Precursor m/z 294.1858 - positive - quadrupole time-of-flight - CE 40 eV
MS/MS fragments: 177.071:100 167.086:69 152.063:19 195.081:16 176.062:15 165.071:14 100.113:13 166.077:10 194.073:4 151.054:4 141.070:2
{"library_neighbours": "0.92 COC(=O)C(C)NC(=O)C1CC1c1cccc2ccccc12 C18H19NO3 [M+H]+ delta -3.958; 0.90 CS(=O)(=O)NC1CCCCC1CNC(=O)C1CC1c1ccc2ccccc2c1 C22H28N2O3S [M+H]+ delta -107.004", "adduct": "[M+H-H2O]+", "formula": "C20H25NO2", "rdbe": "9", "smiles": "CCN(CC(C)(C)O)C(=O)C1CC1c1cccc2ccccc12"}
